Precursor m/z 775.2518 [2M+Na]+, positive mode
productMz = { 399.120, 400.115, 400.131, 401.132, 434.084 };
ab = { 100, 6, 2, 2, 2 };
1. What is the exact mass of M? 376.1318
2. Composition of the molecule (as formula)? C16H20N6O3S
3. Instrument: Bruker timsTOF Pro 2
4. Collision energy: 40 eV
5. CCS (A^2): 272.4
